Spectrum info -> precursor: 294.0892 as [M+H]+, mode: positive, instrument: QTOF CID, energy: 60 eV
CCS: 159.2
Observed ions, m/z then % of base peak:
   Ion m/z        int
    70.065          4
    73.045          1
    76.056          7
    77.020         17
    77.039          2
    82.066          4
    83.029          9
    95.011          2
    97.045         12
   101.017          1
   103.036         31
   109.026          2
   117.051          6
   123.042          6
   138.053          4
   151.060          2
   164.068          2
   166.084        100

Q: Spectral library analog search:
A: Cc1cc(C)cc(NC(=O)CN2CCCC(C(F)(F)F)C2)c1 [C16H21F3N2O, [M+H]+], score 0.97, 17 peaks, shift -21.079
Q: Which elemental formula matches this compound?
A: C11H14F3N3OS
Q: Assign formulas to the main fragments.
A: 166.084 C7H11F3N+, 103.036 C5H5F2+, 97.045 C6H6F+, 83.029 C5H4F+, 77.020 C3H3F2+
Q: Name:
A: N-(1,3-thiazol-2-yl)-2-[3-(trifluoromethyl)piperidin-1-yl]acetamide
Q: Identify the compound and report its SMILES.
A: O=C(CN1CCCC(C(F)(F)F)C1)Nc1nccs1
